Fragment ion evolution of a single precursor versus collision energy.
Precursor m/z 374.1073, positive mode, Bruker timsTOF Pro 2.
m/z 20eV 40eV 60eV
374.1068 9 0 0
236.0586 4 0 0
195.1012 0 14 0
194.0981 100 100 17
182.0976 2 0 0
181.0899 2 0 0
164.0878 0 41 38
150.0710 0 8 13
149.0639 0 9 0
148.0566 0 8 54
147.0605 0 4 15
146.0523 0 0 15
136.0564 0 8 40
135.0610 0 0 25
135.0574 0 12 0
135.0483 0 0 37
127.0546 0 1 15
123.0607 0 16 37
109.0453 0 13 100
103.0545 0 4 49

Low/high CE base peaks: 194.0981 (C11H13FNO+) / 109.0453 (C7H6F+).
{"adduct": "[M+H]+", "fragments": "194.0981 C11H13FNO+; 164.0878 C10H11FN+; 150.0710 C9H9FN+; 148.0566 C9H7FN+; 147.0605 C10H8F+; 146.0523 C10H7F+; 136.0564 C8H7FN+; 135.0610 C9H8F+", "formula": "C19H17ClFN3O2", "name": "4-{[3-(3-chlorophenyl)-1,2,4-oxadiazol-5-yl]methyl}-2-(4-fluorophenyl)morpholine", "smiles": "Fc1ccc(C2CN(Cc3nc(-c4cccc(Cl)c4)no3)CCO2)cc1"}
